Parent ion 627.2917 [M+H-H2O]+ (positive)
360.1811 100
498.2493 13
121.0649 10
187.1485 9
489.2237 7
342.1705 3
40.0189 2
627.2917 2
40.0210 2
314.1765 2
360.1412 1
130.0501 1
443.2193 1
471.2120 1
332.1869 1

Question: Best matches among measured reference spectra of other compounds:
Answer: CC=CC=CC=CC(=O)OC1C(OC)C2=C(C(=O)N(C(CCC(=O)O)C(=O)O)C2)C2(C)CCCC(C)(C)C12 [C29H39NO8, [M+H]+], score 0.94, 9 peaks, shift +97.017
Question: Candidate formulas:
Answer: C33H44N2O11 (+0.7 ppm), C24H44ClF3N10O3S (-1.4 ppm), C31H45F4N4O2PS (+2.0 ppm); 349 CHNOPSFCl formulas within 5 ppm
Question: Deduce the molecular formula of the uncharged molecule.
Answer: C33H44N2O11
Question: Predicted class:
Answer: Carboxylic acids and derivatives / Pentacarboxylic acids and derivatives
Question: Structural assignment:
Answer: CC=CC=CC=CC(=O)OC1C(NC(CCC(=O)O)C(=O)O)C2=C(C(=O)N(C(CCC(=O)O)C(=O)O)C2)C2(C)CCCC(C)(C)C12
Question: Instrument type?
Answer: Orbitrap ID-X
Question: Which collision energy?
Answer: NCE 15%
